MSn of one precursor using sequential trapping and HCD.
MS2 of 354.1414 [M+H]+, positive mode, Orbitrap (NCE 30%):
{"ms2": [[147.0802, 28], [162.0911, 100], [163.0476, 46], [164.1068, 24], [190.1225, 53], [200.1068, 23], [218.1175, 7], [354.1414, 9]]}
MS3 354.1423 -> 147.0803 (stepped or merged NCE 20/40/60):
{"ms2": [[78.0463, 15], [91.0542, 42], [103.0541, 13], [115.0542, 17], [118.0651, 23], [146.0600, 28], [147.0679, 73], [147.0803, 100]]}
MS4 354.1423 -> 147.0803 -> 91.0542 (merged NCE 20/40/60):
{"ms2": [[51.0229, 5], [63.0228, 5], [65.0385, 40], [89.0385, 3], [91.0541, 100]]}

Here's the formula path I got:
C17H19F3N3O2+ -(C7H8F3N3O)-> C10H11O+ -(C3H4O)-> C7H7+
- Neutral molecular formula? C17H18F3N3O2
- Structure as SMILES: COc1cccc2c1CN(C(=O)C(C)n1ccc(C(F)(F)F)n1)CC2
